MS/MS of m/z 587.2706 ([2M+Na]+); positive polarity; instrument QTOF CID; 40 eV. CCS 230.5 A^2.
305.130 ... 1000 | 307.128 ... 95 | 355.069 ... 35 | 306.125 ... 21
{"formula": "C14H22N2O2S", "precursor_ion": "C28H44N4NaO4S2+"}
